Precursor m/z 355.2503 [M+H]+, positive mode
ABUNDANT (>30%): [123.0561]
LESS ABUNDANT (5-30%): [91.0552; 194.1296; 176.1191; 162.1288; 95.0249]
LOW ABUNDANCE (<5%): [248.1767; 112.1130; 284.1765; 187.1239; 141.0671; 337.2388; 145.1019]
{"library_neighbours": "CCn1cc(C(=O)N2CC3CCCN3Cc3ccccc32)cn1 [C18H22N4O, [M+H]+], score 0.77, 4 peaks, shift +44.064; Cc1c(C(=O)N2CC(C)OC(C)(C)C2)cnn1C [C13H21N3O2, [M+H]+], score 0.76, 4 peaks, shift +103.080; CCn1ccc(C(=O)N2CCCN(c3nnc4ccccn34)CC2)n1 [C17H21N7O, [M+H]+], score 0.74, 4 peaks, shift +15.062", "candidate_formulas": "C21H30N4O (+3.0 ppm), C10H30N10O4 (-6.0 ppm), C18H36F2O2S (+7.4 ppm); 22 CHNOPSFCl formulas within 10 ppm", "formula": "C21H30N4O", "precursor_ion": "C21H31N4O+", "smiles": "CCn1cnc(C(=O)N2CC(C)(C)N(Cc3ccccc3)CC2(C)C)c1", "name": "1-benzyl-4-(1-ethyl-1H-imidazole-4-carbonyl)-2,2,5,5-tetramethylpiperazine", "instrument": "Bruker timsTOF Pro 2", "collision_energy": "40 eV", "ccs": "188.5"}
